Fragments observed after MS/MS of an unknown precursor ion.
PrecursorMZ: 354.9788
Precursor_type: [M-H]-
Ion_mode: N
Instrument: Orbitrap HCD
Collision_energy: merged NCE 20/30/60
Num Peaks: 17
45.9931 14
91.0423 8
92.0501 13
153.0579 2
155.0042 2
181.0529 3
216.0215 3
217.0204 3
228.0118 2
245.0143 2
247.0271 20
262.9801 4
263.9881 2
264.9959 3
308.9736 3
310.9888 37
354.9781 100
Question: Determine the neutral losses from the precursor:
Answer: CO2 (carbon dioxide) to 310.9888
Question: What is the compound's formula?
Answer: C13H9ClN2O6S
Question: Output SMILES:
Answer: O=C(O)c1ccccc1NS(=O)(=O)c1ccc(Cl)c([N+](=O)[O-])c1
